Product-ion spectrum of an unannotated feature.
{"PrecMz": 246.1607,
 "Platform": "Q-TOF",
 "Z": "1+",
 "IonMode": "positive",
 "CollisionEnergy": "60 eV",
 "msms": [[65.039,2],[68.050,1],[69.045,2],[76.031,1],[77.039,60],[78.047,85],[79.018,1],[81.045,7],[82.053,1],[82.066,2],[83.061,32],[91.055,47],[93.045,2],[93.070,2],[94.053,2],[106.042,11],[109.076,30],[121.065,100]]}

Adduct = [M+H]+
Neutral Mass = 245.1528
Precursor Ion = C14H20N3O+
Fragments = 121.065 C8H9O+, 78.047 C6H6+, 77.039 C6H5+
Diagnostic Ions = 121.065 = methoxybenzyl, 91.055 = benzyl/tropylium, 77.039 = phenyl
Formula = C14H19N3O
Rdbe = 7
Groups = methoxy; secondary amine; benzene ring; imidazole
Name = [(4-methoxyphenyl)methyl][1-(1-methyl-1H-imidazol-2-yl)ethyl]amine
Smiles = COc1ccc(CNC(C)c2nccn2C)cc1
